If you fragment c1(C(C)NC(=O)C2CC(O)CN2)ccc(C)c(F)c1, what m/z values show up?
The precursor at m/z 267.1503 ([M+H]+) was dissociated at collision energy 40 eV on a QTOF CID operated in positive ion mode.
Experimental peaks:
pico m/z 137.077, int. 100 "C9H10F+" | pico m/z 135.061, int. 9 "C9H8F+" | pico m/z 122.053, int. 2 "C8H7F+" | pico m/z 117.070, int. 41 "C9H9+" | pico m/z 115.055, int. 50 "C9H7+" | pico m/z 109.045, int. 5 "C7H6F+" | pico m/z 91.055, int. 16 | pico m/z 86.060, int. 41 "C4H8NO+" | pico m/z 68.049, int. 3 "C4H6N+"
Ion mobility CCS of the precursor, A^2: 168.8
